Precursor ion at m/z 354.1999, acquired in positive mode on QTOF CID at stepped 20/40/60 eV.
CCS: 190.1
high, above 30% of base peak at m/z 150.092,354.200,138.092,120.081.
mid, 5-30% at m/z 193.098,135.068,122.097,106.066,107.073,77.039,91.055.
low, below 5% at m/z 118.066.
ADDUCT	[M+H]+
NEUTRAL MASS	353.1915
FORMULA	C18H25F2N3O2
PRECURSOR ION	C18H26F2N3O2+
FRAGMENTS	193.098 C10H13N2O2+, 135.068 C8H9NO+, 120.081 C8H10N+, 118.066 C8H8N+, 107.073 C7H9N+, 106.066 C7H8N+, 91.055 C7H7+
SMILES	O=C(NCc1c(C)cc(C)nc1OC)NC1CCC2(CC1)CC2(F)F
